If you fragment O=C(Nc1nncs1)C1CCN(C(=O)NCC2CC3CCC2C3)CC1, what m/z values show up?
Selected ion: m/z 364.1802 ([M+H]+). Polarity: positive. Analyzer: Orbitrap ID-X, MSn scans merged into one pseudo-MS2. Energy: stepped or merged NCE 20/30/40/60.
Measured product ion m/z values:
High: 84.0806; 112.0755
Mid: 55.0542; 56.0494; 94.0650; 213.0806; 364.1801
Low: 42.0338; 67.0541; 68.0494; 91.0540; 102.0118; 195.0699; 239.0599; 263.1757
